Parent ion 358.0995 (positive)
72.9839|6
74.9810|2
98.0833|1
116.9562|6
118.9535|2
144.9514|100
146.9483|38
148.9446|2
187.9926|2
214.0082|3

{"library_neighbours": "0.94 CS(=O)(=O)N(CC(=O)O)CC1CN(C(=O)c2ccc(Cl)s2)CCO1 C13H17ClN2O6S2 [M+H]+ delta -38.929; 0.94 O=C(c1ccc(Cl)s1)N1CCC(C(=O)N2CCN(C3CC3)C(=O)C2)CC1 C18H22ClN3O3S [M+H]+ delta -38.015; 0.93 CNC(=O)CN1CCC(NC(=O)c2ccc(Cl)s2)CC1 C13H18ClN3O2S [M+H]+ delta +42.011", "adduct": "[M+H]+", "candidate_formulas": "C15H20ClN3O3S (+2.3 ppm), C10H14F3N5O6 (+7.3 ppm), C12H19F3N3O2PS (+9.7 ppm); 105 CHNOPSFCl formulas within 10 ppm", "formula": "C15H20ClN3O3S", "fragments": "144.9514 C5H2ClOS+, 116.9562 C4H2ClS+", "rdbe": "7", "groups": "amide, tertiary amine, piperazine, morpholine, thiophene, aryl chloride", "smiles": "O=C(CN1CCN(C(=O)c2ccc(Cl)s2)CC1)N1CCOCC1", "instrument": "Bruker timsTOF Pro 2", "collision_energy": "60 eV", "ccs": "189.3"}
